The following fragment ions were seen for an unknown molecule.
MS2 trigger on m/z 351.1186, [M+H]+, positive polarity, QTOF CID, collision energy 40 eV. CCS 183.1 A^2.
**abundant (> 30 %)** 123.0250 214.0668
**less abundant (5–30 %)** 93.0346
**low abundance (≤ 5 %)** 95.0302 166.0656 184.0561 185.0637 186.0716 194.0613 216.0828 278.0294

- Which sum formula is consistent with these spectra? C17H19FN2O3S
- Which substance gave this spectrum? 2-fluoro-N-{4-[methyl(propan-2-yl)sulfamoyl]phenyl}benzamide
- Structure, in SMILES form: CC(C)N(C)S(=O)(=O)c1ccc(NC(=O)c2ccccc2F)cc1
